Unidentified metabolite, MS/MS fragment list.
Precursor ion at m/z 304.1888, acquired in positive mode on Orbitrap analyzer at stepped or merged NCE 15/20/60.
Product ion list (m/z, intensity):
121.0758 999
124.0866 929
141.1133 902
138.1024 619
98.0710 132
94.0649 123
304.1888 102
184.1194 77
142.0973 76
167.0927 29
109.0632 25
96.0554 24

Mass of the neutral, [M+H]+ basis: 304.1888 - 1.0073 = 303.1815 Da
For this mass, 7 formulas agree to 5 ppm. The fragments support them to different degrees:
C11H22FN7O2 -1.2 ppm, 100%
C14H21N7O +2.5 ppm, 100%
C12H26N5O2P -2.9 ppm, 100%
C13H26ClN5O -3.5 ppm, 74%
Result: C14H21N7O (+2.5 ppm, RDBE 8). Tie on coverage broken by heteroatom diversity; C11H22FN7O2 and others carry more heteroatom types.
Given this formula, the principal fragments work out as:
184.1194 C7H14N5O+, loss of C7H8N2
141.1133 C6H13N4+, loss of C8H9N3O
138.1024 C7H12N3+, loss of C7H10N4O
124.0866 C6H10N3+, loss of C8H12N4O
121.0758 C7H9N2+, loss of C7H13N5O
98.0710 C4H8N3+, loss of C10H14N4O
94.0649 C6H8N+, loss of C8H14N6O
Substructure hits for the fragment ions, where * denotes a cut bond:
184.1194 *NC(=O)NC(C)c1n[nH]c(CC)n1
141.1133 *NC(C)c1n[nH]c(CC)n1
138.1024 *NC1CCCc2cn[nH]c21
124.0866 *C(C)c1n[nH]c(CC)n1
The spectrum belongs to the C14H21N7O compound CCc1nc(C(C)NC(=O)NC2CCCc3cn[nH]c32)n[nH]1.
